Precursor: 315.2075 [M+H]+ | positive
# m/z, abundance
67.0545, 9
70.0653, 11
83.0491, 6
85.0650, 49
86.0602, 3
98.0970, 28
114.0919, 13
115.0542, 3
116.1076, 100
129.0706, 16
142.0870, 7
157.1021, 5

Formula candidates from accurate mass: C14H29F3N2S (-0.4 ppm), C19H26N2O2 (+2.5 ppm), C18H31ClO2 (-3.3 ppm), C14H27ClN6 (+5.3 ppm), C16H27F5 (-9.8 ppm); 18 CHNOPSFCl formulas within 10 ppm
Based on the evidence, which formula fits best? C19H26N2O2
Which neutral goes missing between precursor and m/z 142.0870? C12H15N
Candidate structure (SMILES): CN(CC1CCCO1)C(=O)NCC1CC12CCc1ccccc12
MS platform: Bruker timsTOF Pro 2
CE: 40 eV
CCS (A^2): 172.3
